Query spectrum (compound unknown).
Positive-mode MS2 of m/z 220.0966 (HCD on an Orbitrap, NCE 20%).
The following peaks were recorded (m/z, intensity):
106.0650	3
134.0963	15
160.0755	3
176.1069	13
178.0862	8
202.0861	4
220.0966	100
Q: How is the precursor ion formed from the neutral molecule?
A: [M+H]+
Q: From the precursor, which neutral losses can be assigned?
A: C2H2O (ketene) to 178.0862; CO2 (carbon dioxide) to 176.1069
Q: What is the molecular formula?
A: C12H13NO3
Q: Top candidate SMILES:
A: CC(=O)N1CCCc2cc(C(=O)O)ccc21
